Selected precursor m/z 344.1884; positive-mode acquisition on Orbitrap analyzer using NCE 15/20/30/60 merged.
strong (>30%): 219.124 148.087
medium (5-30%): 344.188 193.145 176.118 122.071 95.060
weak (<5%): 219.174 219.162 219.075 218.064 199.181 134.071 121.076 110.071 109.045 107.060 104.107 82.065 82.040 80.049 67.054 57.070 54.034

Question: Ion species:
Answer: [M+H]+
Question: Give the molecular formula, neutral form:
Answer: C18H22FN5O
Question: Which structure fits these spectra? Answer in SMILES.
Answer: Cc1ccc(N2CCCC(NC(=O)NCc3cccc(F)c3)C2)nn1
